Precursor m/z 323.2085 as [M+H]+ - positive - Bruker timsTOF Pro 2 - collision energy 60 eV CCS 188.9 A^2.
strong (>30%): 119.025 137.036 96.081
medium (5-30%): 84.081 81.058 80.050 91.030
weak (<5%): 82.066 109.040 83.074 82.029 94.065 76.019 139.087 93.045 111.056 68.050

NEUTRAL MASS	322.2005
CANDIDATE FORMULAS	C13H27FN4O4 (-1.3 ppm), C16H26N4O3 (+2.3 ppm), C14H23FN8 (-5.4 ppm), C15H30O7 (+6.4 ppm), C16H29ClF2N2 (+7.7 ppm); 17 CHNOPSFCl formulas within 10 ppm
FORMULA	C16H26N4O3
FRAGMENTS	137.036 C6H5N2O2+; 119.025 C6H3N2O+; 96.081 C6H10N+; 84.081 C5H10N+; 81.058 C5H7N+
SMILES	CC(C)COc1ccc(NC(=O)NCC2(O)CCN(C)C2)cn1
